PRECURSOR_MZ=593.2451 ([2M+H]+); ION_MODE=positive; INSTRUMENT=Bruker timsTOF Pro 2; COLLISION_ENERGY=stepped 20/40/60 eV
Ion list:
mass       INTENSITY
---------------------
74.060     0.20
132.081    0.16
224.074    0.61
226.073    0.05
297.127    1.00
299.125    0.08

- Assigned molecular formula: C14H20N2O3S
- Translate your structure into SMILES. c1ccc(N2CCCS2(=O)=O)cc1C(C)N(C)C(C)=O
